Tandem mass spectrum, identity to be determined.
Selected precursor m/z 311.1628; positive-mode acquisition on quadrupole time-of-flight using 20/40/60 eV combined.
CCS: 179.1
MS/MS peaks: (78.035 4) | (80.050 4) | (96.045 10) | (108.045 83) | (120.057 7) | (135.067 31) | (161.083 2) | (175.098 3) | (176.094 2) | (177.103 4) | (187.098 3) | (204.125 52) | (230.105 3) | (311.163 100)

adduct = [M+H]+
formula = C16H18N6O
smiles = Cc1[nH]ccc1C(=O)N1CCC(Nc2ccc3nccn3n2)C1
